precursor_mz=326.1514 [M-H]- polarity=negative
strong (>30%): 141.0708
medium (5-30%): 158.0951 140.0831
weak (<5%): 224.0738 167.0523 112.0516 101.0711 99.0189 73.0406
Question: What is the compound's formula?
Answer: C18H21N3O3
Question: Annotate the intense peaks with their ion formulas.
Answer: 158.0951 C6H12N3O2-; 141.0708 C11H9-; 140.0831 C6H10N3O-
Question: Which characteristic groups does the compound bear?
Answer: amide; benzene ring
Question: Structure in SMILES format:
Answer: CCN(CC(N)=O)C(=O)CNC(=O)Cc1cccc2ccccc12
Question: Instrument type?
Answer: Bruker timsTOF Pro 2
Question: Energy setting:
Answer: 40 eV
Question: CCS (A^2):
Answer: 178.6
